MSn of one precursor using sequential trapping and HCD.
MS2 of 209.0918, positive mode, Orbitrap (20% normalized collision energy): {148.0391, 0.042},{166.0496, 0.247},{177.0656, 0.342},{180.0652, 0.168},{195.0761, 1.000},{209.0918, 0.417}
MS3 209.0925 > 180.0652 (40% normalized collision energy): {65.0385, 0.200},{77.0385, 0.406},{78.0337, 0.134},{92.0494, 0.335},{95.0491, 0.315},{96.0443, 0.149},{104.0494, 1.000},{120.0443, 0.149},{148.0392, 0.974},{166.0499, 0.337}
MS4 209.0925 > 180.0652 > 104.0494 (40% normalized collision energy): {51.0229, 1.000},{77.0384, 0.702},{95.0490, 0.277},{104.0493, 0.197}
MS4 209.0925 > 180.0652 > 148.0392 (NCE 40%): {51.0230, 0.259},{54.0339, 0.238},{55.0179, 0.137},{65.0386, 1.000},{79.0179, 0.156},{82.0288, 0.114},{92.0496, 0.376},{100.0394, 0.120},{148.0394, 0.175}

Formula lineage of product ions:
C10H13N2O3+ -(CH3N)-> C9H10NO3+ -(C2H4O3)-> C7H6N+
C10H13N2O3+ -(CH3N)-> C9H10NO3+ -(CH4O)-> C8H6NO2+
ADDUCT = [M+H]+
FORMULA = C10H12N2O3
SMILES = COC(=O)c1c[nH]c2c(c1=O)CNCC2
